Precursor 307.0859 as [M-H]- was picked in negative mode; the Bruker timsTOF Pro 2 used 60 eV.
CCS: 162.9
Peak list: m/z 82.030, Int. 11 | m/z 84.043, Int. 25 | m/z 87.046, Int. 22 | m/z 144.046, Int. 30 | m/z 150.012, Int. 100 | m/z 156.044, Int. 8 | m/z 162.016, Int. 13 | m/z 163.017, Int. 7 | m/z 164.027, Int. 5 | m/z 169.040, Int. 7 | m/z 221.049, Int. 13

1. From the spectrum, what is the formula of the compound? C15H17ClN2O3
2. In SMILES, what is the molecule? N1(C(=O)Cc2c[nH]c3cccc(Cl)c23)CC(O)(COC)C1
